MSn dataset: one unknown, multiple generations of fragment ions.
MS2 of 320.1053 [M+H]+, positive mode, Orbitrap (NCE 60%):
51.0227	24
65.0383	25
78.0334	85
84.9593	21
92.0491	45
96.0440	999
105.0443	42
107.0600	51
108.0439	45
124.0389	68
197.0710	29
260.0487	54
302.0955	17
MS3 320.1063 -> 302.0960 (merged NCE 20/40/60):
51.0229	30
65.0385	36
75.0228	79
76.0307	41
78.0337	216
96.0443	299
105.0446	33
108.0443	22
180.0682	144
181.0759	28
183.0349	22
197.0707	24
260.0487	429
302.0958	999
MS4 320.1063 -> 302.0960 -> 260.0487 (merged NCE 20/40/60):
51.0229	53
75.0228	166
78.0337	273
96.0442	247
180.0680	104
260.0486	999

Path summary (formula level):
C15H18N3O3S+ -(H2O)-> C15H16N3O2S+ -(C3H6)-> C12H10N3O2S+
{"formula": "C15H17N3O3S", "smiles": "CC(C)NS(=O)(=O)c1ccc(NC(=O)c2ccccn2)cc1"}
